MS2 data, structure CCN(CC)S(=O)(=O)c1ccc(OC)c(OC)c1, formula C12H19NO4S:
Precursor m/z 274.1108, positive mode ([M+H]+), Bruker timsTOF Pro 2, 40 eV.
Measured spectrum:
**over 30%** 77.0388 79.0546 94.0417 122.0365 137.0603 153.0552
**5 to 30%** 66.0468 72.0809 81.0704 92.0257 105.0337 107.0131 107.0493 109.0653 110.0362 121.0283 125.0599
**up to 5%** 65.0390 95.0131 135.0440
